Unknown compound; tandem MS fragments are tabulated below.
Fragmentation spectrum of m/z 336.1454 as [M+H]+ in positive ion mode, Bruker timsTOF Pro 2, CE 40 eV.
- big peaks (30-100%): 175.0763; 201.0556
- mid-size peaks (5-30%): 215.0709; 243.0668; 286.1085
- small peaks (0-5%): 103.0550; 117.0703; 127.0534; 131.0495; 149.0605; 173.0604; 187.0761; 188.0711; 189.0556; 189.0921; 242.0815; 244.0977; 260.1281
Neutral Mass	335.1369
Precursor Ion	C17H22NO6+
Fragments	286.1085 C16H16NO4+, 243.0668 C14H11O4+, 215.0709 C13H11O3+, 201.0556 C12H9O3+, 175.0763 C11H11O2+
Formula	C17H21NO6
Rdbe	8
Groups	carboxylic acid, lactam, methoxy, benzene ring
Smiles	COCCN1C(=O)CCC(C(=O)O)C1c1cccc2c1OCCO2
